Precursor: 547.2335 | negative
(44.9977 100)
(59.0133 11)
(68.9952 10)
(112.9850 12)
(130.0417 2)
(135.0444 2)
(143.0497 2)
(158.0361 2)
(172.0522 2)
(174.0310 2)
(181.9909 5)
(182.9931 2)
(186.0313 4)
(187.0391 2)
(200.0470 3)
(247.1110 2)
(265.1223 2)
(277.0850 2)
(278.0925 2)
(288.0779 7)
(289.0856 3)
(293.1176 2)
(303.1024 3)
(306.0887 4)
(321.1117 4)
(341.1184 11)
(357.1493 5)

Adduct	[M+HCOO]-
Formula	C28H35FO7
Fragments	59.0133 C2H3O2-, 44.9977 CHO2-
Diagnostic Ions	59.0133 = acetate or sugar cross-ring ion
Name	amcinonide
Smiles	CC(=O)OCC(=O)C12OC3(CCCC3)OC1CC1C3CCC4=CC(=O)C=CC4(C)C3(F)C(O)CC12C
Instrument	Orbitrap ID-X
Collision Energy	NCE 60%
